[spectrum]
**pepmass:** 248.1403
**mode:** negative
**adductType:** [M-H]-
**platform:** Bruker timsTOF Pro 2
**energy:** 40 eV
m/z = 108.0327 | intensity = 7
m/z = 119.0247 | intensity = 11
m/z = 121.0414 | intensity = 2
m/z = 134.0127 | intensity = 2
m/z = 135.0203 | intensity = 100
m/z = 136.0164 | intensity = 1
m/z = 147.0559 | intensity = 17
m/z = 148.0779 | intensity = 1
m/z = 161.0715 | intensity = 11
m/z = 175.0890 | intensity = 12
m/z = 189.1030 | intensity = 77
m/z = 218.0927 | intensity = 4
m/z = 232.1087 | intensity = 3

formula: C13H19N3O2
smiles: COc1ccc(NC(=O)N2CCCC(C)C2)cn1
